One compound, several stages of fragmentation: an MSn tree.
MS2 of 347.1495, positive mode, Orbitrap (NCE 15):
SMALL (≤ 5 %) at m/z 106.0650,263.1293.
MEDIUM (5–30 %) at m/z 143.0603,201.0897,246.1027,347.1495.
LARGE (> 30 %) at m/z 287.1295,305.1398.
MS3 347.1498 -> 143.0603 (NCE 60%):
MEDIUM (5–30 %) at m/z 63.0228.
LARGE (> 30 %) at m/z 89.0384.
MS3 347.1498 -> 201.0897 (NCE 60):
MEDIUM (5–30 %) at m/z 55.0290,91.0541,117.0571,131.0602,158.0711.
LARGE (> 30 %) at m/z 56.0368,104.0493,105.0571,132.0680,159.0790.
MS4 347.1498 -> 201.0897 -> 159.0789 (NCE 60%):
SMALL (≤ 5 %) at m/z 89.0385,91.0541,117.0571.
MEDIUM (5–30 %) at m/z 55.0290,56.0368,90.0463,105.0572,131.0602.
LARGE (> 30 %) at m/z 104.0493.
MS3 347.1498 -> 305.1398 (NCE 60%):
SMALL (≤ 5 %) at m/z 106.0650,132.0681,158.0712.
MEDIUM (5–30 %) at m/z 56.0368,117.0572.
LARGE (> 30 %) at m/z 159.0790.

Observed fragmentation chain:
C20H19N4O2+ -(C11H12N2O2)-> C9H7N2+
C20H19N4O2+ -(C9H8NO)-> C11H11N3O+ -(C2H2O)-> C9H9N3+
C20H19N4O2+ -(C2H2O)-> C18H17N4O+
Question: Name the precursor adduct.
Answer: [M+H]+
Question: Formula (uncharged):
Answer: C20H18N4O2
Question: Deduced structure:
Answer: CC(=O)N1c2nc(-c3ccccc3)cn2N(C(C)=O)C1c1ccccc1
